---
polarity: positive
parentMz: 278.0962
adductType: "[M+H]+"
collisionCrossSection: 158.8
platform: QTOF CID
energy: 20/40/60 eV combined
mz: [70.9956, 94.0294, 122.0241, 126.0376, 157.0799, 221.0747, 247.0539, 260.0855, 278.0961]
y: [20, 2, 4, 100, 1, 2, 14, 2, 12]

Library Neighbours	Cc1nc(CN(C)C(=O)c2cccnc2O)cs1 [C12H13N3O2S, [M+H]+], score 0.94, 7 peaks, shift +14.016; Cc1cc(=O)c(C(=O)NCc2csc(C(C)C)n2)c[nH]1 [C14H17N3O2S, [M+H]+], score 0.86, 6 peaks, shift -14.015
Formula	C13H15N3O2S
Neutral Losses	CH5N (methylamine) to 247.0539
Groups	amide, pyridine, thiazole
Smiles	c1(O)ncccc1C(=O)N(C)Cc1csc(CC)n1
